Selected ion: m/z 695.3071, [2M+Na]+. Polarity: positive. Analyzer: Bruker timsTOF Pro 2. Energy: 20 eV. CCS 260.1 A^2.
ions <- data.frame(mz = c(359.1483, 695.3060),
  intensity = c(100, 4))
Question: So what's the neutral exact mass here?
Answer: 336.1586
Question: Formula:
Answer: C19H20N4O2
